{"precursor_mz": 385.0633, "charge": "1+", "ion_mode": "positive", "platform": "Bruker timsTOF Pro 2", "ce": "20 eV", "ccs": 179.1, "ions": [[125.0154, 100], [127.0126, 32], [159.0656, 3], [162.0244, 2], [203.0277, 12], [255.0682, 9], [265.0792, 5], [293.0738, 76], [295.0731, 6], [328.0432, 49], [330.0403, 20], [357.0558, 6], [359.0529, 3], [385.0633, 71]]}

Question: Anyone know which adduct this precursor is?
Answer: [M+H]+
Question: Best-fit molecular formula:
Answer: C17H13ClN6OS
Question: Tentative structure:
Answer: O=C(CSc1nc2ccccc2c2nnnn12)NCc1ccccc1Cl
